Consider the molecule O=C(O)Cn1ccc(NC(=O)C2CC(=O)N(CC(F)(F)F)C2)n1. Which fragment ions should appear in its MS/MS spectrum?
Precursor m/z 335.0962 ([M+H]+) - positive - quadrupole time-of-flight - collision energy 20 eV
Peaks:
112.038[26] "C3H5F3N+",142.062[274],178.062[159],196.072[42] "C8H10N3O3+",224.068[1000],289.092[30] "C11H12F3N4O2+",317.086[160] "C12H12F3N4O3+",335.097[984] "C12H14F3N4O4+"
CCS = 170.4
